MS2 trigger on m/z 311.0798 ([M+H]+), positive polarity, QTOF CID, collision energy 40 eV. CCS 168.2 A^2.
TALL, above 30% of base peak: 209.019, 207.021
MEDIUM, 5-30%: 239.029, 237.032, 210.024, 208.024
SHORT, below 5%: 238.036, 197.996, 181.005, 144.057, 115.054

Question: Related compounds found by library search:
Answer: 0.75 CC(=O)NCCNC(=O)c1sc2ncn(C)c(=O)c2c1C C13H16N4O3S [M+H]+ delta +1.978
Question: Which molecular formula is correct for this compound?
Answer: C14H15ClN2O4
Question: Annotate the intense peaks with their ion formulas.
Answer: 237.032 C12H10ClO3+; 207.021 C11H8ClO2+
Question: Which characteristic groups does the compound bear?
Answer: phenol, urea, benzene ring, aryl chloride
Question: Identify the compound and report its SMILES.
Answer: CN1C(=O)NC2c3cc(Cl)cc(O)c3OC13CCOCC23
